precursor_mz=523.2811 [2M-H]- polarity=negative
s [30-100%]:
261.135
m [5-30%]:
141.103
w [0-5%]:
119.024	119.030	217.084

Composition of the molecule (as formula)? C13H18N4O2. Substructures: lactam, urea, pyridine, piperazine. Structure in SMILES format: CC(C)C1C(=O)NCCN1C(=O)Nc1ccncc1. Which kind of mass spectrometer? Bruker timsTOF Pro 2. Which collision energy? 20/40/60 eV combined.
